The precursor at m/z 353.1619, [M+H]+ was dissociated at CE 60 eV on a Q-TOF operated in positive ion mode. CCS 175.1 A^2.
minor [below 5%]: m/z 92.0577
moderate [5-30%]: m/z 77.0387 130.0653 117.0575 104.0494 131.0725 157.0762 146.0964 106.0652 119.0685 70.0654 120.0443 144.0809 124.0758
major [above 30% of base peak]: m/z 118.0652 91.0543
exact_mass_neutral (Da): 352.1535. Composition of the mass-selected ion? C19H21N4O3+. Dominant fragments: 118.0652 C8H8N+; 91.0543 C7H7+; 77.0387 C6H5+. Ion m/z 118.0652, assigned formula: C8H8N+. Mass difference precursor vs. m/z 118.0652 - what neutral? C11H13N3O3. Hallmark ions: 77.0387 = phenyl; 70.0654 = pyrrolinium (proline/pyrrolidine immonium). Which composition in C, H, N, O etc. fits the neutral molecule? C19H20N4O3. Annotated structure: C1C(Nc2ccccc2)CCN1C(=O)CCc1nc(-c2ccco2)no1.
